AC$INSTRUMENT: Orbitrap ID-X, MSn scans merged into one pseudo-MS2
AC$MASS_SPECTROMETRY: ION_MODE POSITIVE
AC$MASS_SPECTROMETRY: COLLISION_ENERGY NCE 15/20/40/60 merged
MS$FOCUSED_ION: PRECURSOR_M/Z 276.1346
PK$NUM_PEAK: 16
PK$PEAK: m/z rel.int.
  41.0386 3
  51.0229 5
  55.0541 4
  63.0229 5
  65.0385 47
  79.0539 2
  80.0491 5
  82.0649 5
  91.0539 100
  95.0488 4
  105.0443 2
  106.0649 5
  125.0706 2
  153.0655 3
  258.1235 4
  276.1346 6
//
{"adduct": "[M+H]+", "formula": "C14H17N3O3", "smiles": "NC(=O)C1CCC2CN1C(=O)N2OCc1ccccc1"}
